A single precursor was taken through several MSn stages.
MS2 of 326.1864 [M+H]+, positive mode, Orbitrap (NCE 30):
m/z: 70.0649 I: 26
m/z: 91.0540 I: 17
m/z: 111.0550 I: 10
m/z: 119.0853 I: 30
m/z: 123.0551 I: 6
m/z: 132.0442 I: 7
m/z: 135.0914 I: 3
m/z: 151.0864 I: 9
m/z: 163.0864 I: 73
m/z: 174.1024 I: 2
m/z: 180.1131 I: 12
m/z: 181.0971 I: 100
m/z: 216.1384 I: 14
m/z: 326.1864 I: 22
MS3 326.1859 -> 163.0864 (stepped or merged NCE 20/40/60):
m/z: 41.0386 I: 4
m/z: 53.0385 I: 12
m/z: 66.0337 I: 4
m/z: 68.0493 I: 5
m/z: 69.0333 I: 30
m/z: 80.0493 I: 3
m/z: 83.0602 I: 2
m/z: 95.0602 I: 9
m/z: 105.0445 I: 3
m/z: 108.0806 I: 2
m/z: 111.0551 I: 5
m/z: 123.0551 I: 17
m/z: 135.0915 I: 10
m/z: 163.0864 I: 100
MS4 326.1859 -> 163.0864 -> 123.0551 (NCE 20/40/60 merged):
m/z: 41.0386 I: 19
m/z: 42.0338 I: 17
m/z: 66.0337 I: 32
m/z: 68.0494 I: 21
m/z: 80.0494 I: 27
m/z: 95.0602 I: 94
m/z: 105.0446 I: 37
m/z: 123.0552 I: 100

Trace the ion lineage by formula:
C19H24N3O2+ -(C10H13NO)-> C9H11N2O+ -(C3H4)-> C6H7N2O+
{"formula": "C19H23N3O2", "smiles": "CCC(C(=O)N1CC(Cn2nc(C)ccc2=O)C1)c1ccccc1"}
